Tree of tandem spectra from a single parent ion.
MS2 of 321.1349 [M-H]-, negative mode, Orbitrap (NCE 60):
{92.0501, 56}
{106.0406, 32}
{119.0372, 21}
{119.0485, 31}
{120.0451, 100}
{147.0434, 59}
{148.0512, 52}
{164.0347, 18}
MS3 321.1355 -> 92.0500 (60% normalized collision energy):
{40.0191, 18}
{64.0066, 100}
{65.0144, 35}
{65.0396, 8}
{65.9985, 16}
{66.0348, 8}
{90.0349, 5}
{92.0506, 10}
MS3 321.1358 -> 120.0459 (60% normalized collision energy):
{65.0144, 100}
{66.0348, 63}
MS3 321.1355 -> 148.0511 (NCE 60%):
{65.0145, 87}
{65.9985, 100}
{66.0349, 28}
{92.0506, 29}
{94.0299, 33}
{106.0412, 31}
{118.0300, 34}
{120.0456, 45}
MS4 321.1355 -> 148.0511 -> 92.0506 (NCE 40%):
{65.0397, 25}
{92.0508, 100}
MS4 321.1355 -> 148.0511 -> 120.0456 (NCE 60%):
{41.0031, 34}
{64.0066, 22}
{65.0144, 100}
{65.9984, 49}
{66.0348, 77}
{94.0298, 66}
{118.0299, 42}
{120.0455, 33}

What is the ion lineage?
C18H17N4O2- -(C11H11NO)-> C7H6N3O- -(CN2O)-> C6H6N-
C18H17N4O2- -(C11H11NO)-> C7H6N3O- -(N2)-> C7H6NO-
FORMULA	C18H18N4O2
SMILES	Cc1cc2[nH]c(=O)c(C(=O)N3CCC(c4ccccc4)C3)cn2n1
NAME	2-methyl-6-(3-phenylpyrrolidine-1-carbonyl)-4H,5H-pyrazolo[1,5-a]pyrimidin-5-one
